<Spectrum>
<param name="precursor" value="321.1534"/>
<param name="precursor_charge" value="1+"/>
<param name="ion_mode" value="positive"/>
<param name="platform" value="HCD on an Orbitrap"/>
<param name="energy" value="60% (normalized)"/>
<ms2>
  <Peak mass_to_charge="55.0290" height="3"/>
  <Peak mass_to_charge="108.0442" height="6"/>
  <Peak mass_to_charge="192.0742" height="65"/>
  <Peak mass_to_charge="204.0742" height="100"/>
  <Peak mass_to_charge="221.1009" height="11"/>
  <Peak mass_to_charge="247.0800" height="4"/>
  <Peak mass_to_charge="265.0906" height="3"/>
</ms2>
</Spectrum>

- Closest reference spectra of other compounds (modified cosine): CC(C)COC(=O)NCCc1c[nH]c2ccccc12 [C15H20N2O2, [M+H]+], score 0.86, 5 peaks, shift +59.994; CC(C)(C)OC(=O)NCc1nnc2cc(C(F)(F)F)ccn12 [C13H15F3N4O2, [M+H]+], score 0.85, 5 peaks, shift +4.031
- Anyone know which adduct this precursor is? [M+H]+
- Candidate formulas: C13H19F3N4O2 (+0.4 ppm), C14H23F2N2O2P (-1.2 ppm), C17H27Cl2F (-3.9 ppm), C9H21N8O3P (-4.1 ppm); 18 CHNOPSFCl formulas within 5 ppm
- Which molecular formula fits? C13H19F3N4O2
- Give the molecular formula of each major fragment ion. 265.0906 C9H12F3N4O2+; 247.0800 C9H10F3N4O+; 221.1009 C8H12F3N4+; 204.0742 C8H9F3N3+; 192.0742 C7H9F3N3+
- Suggested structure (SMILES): CC(C)(C)OC(=O)NCc1nnc2n1CC(C(F)(F)F)CC2
